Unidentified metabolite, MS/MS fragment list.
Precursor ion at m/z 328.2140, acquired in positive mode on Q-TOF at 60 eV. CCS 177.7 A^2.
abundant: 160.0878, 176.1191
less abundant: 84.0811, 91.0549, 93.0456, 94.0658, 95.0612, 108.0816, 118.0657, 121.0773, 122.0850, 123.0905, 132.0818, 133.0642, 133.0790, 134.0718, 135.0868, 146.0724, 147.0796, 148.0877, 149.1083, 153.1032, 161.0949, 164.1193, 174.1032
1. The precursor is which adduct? [M+H]+
2. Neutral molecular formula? C18H25N5O
3. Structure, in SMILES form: Cn1nccc1C1OCCC1CNc1ncnc2c1CCCCC2
